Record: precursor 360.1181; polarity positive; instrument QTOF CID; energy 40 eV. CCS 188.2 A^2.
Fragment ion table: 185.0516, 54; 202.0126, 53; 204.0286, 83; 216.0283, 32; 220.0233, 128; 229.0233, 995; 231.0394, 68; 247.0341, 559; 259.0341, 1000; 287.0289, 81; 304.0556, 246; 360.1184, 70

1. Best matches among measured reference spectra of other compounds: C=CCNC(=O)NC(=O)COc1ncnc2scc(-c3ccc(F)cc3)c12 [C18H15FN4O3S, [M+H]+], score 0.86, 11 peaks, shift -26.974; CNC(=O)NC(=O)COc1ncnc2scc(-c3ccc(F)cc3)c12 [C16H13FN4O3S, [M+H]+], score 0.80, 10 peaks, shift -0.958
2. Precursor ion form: [M+H]+
3. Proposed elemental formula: C18H18FN3O2S
4. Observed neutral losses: C4H8 (butene) to 304.0556
5. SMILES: CC(C)(C)NC(=O)COc1ncnc2scc(-c3ccc(F)cc3)c12
6. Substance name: N-tert-butyl-2-{[5-(4-fluorophenyl)thieno[2,3-d]pyrimidin-4-yl]oxy}acetamide
